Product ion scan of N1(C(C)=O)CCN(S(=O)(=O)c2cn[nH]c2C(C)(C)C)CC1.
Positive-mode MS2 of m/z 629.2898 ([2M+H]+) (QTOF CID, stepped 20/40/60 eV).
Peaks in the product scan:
Major (>30%):
273.1381 [C11H21N4O2S+],315.1486 [C13H23N4O3S+]
Moderate (5-30%):
125.1076 [C7H13N2+],149.0384
Ion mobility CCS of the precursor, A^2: 243.9
